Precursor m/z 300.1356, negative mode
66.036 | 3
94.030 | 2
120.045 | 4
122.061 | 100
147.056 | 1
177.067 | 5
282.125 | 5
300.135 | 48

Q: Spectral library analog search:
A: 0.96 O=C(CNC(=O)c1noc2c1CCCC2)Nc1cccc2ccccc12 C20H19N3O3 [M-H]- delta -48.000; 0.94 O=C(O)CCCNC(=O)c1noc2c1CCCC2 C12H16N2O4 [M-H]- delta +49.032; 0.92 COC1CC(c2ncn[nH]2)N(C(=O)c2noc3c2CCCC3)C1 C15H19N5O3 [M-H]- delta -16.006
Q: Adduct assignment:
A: [M-H]-
Q: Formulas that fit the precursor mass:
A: C16H19N3O3 (+0.8 ppm), C11H22F3N3OS (-2.3 ppm), C10H25Cl2N5O (-2.5 ppm), C10H20N7O2P (+4.2 ppm); 31 CHNOPSFCl formulas within 10 ppm
Q: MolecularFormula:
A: C16H19N3O3
Q: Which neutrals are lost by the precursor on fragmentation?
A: H2O (water) to 282.125
Q: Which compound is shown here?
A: 4,6-dimethyl-2-oxo-N-[(4,5,6,7-tetrahydro-1,2-benzoxazol-3-yl)methyl]-1,2-dihydropyridine-3-carboxamide
Q: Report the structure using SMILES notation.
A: Cc1cc(C)c(C(=O)NCc2noc3c2CCCC3)c(=O)[nH]1
Q: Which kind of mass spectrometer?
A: Bruker timsTOF Pro 2
Q: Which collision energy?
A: 20/40/60 eV combined
Q: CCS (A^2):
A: 175.0
